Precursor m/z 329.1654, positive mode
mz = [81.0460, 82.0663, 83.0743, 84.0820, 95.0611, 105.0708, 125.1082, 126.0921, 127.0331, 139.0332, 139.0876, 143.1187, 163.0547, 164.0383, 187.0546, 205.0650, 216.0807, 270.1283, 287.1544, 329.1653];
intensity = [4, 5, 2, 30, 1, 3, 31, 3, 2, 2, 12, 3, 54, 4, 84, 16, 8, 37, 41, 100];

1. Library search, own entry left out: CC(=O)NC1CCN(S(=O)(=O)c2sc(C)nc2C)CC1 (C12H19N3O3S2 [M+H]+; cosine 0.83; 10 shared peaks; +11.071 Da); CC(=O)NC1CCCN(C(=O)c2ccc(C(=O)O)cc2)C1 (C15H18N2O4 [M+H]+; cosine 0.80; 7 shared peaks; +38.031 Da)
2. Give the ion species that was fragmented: [M+H]+
3. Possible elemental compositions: C10H23F2N6O2P (-2.1 ppm), C12H18F2N8O (+2.9 ppm), C14H24N4O3S (+3.7 ppm), C17H20F4N2 (+5.7 ppm); 41 CHNOPSFCl formulas within 10 ppm
4. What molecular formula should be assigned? C14H24N4O3S
5. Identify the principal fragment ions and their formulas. 287.1544 C12H23N4O2S+; 270.1283 C12H20N3O2S+; 187.0546 C7H11N2O2S+
6. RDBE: 5
7. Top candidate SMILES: CC(=O)NC1CCCN(S(=O)(=O)c2cn[nH]c2C(C)(C)C)C1
8. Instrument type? Bruker timsTOF Pro 2
9. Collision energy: stepped 20/40/60 eV
10. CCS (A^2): 172.4
